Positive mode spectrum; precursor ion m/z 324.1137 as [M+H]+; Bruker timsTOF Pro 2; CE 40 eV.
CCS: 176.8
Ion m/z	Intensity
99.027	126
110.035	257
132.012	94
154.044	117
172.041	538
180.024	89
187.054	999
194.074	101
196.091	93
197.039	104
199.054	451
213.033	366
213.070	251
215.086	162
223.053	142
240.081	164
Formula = C13H17N5O3S
Smiles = CCOC(=O)c1sc(NC(=O)c2n[nH]nc2C)nc1C(C)C
